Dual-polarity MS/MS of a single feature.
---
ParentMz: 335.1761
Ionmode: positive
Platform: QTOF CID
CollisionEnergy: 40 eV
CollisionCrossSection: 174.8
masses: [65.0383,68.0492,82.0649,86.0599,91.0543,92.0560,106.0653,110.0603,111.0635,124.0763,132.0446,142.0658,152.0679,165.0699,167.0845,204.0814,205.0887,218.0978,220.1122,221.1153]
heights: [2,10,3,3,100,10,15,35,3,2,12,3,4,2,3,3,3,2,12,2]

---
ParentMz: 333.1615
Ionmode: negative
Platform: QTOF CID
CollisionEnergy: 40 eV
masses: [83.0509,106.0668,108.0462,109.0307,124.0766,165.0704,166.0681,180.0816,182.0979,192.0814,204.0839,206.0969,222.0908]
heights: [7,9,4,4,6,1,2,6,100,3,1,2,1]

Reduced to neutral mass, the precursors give 334.1688 from 335.1761 as [M+H]+, 334.1688 from 333.1615 as [M-H]-.
{"formula": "C21H22N2O2", "fragments": "from the [M+H]+ precursor, 220.1122 C16H14N+; 132.0446 C8H6NO+; 110.0603 C6H8NO+; 106.0653 C7H8N+; 91.0543 C7H7+", "smiles": "c1cccc(Cc2ccccc2)c1NC(=O)CCc1c(C)noc1C"}
